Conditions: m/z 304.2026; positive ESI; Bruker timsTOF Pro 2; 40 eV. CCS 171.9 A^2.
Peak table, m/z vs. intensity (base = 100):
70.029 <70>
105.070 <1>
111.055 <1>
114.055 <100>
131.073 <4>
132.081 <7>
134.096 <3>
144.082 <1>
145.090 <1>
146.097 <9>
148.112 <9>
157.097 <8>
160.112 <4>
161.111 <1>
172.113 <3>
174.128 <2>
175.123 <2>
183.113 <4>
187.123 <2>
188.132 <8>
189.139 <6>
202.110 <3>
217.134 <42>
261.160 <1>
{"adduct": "[M+H]+", "formula": "C17H25N3O2", "smiles": "Cc1cccc(N2CCN(C(=O)N3CCOCC3)CC2)c1C"}
